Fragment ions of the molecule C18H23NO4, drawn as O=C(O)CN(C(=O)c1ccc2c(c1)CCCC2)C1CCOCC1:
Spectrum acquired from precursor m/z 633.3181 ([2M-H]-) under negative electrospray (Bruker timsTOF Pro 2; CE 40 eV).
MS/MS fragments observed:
#	m/z	relative abundance
1	316.159	100
2	224.143	36
3	186.093	21
4	188.104	21
5	272.160	18
6	242.154	9
